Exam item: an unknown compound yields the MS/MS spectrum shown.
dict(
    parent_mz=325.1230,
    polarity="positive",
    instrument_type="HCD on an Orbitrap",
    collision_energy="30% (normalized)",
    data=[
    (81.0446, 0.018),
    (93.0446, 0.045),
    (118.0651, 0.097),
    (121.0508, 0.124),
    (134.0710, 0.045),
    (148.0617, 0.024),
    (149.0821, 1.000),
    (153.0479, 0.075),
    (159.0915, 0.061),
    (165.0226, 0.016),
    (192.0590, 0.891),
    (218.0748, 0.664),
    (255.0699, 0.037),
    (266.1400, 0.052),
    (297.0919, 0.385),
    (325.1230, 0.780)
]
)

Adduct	[M+H]+
Precursor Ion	C16H17N6S+
Neutral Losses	C2H4 (ethylene) to 297.0919
Formula	C16H16N6S
Rdbe	12
Smiles	CCn1nc(C)cc1-c1nn2c(-c3ccc(C)cc3)nnc2s1
Name	6-(1-ethyl-3-methyl-1H-pyrazol-5-yl)-3-(4-methylphenyl)[1,2,4]triazolo[3,4-b][1,3,4]thiadiazole
